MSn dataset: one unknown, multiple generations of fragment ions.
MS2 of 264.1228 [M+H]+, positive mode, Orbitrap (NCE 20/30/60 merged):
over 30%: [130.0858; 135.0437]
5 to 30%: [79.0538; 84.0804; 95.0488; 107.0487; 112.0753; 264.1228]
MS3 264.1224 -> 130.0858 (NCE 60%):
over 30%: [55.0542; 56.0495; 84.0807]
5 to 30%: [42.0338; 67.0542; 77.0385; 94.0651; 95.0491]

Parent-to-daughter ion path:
C14H18NO4+ -(C8H6O2)-> C6H12NO2+
1. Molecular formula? C14H17NO4
2. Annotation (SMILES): Cc1ccc(O)c(C(=O)N2CCC(C(=O)O)CC2)c1
3. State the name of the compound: 1-(2-hydroxy-5-methylbenzoyl)piperidine-4-carboxylic acid
